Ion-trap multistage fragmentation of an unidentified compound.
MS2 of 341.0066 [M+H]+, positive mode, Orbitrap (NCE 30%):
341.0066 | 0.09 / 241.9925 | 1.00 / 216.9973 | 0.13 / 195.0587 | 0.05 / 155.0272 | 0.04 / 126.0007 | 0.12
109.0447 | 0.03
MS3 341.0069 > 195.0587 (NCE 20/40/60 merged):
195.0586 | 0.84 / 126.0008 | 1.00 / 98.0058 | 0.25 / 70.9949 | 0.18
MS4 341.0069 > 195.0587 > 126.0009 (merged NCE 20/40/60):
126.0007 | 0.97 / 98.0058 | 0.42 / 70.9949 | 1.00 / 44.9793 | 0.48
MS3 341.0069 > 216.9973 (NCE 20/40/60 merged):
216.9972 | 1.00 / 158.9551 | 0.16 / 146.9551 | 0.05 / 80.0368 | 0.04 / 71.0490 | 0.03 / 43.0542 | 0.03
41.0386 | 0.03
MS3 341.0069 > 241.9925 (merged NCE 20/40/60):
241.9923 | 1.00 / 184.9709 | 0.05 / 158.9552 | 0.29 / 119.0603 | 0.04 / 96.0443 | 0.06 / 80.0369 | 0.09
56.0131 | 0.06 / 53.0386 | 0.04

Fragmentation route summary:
C12H14BrN4OS+ -(C3H3BrN2)-> C9H11N2OS+ -(C4H7N)-> C5H4NOS+
C12H14BrN4OS+ -(C4H5NS)-> C8H9BrN3O+
{"formula": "C12H13BrN4OS", "smiles": "Cc1ncsc1C(=O)N1CC(Cn2cc(Br)cn2)C1"}
